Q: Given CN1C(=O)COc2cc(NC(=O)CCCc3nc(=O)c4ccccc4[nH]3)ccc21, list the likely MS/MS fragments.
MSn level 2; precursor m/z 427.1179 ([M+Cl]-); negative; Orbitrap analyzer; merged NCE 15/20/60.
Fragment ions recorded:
mz,intensity,formula
120.045,5,C7H6NO-
135.056,13,C7H7N2O-
159.056,100,C9H7N2O-
171.057,34,C10H7N2O-
174.056,2,C10H8NO2-
177.067,14,C9H9N2O2-
213.067,9,C12H9N2O2-
231.078,4,C12H11N2O3-
391.141,77,C21H19N4O4-
